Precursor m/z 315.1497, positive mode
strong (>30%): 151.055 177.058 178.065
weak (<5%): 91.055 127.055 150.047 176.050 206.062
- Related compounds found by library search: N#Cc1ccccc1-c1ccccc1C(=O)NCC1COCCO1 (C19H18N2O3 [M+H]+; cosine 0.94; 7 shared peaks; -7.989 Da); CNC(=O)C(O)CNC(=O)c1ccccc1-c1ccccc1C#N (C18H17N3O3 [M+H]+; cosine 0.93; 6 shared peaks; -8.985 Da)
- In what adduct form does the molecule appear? [M+H-H2O]+
- Neutral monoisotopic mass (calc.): 332.1525
- Formula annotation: C21H20N2O2
- Top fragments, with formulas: 178.065 C13H8N+; 177.058 C13H7N+; 151.055 C12H7+
- IHD? 13
- Write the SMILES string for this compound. N#Cc1ccccc1-c1ccccc1C(=O)N1CCC(O)(C2CC2)C1
- MS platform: Bruker timsTOF Pro 2
- Collision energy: 60 eV
- CCS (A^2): 172.7
